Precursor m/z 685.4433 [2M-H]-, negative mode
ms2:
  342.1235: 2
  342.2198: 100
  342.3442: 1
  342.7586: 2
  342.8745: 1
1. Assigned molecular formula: C20H29N3O2
2. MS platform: Bruker timsTOF Pro 2
3. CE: 40 eV
4. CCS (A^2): 271.4
